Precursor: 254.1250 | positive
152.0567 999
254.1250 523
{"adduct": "[M+H]+", "candidate_formulas": "C10H15N5O3 (+0.9 ppm), C8H17F2N5S (+1.8 ppm), C10H23NO2S2 (+2.8 ppm), C7H16FN5O4 (-3.6 ppm)", "formula": "C10H15N5O3", "fragments": "152.0567 C5H6N5O+", "diagnostic_ions": "152.0567 = protonated guanine", "rdbe": "6", "class": "Organoheterocyclic compounds / Imidazopyrimidines", "smiles": "Nc1nc(=O)c2ncn(CC(CO)CCO)c2[nH]1", "name": "Omaciclovir", "instrument": "Orbitrap ID-X", "collision_energy": "NCE 20%"}
